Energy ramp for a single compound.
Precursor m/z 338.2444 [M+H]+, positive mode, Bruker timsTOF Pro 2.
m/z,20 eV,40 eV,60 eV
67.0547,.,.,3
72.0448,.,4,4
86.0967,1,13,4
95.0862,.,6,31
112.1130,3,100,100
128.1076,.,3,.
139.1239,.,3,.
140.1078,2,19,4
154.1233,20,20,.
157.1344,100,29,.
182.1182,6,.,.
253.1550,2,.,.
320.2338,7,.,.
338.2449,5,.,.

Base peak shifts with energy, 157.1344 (C8H17N2O+) first, then 112.1130 (C7H14N+) at the top of the ramp.
{"fragments": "157.1344 C8H17N2O+, 154.1233 C9H16NO+, 140.1078 C8H14NO+, 112.1130 C7H14N+, 95.0862 C7H11+, 86.0967 C5H12N+", "formula": "C18H31N3O3", "name": "N-cyclopentyl-3-[(1-acetamido-4-methylcyclohexyl)formamido]propanamide", "smiles": "CC(=O)NC1(C(=O)NCCC(=O)NC2CCCC2)CCC(C)CC1"}
